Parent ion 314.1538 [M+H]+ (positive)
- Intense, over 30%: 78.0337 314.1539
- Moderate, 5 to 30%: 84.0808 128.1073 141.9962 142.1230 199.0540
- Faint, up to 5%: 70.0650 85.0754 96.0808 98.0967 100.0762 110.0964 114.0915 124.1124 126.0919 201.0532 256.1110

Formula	C14H23N3O3S
Fragments	199.0540 C8H11N2O2S+; 142.1230 C8H16NO+; 141.9962 C5H4NO2S+; 128.1073 C7H14NO+; 84.0808 C5H10N+; 78.0337 C5H4N+; 70.0650 C4H8N+
Rdbe	5
Smiles	CC1CN(CCN(C)S(=O)(=O)c2cccnc2)CC(C)O1
Instrument	Bruker timsTOF Pro 2
Collision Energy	20/40/60 eV combined
Ccs	170.2
